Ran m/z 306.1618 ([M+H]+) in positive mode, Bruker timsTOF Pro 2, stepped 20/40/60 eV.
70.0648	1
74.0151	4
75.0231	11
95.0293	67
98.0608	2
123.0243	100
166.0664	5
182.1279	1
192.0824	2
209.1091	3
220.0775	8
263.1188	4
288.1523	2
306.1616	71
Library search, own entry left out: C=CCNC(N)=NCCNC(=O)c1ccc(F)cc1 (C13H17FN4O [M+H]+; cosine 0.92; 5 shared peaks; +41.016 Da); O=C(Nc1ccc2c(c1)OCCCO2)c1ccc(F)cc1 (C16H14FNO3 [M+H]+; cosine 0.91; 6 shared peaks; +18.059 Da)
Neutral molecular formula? C16H20FN3O2
Substructure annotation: amide, lactam, tertiary amine, benzene ring, piperazine, aryl fluoride
Candidate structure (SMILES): O=C1CCC(CN2CCN(C(=O)c3cccc(F)c3)CC2)N1
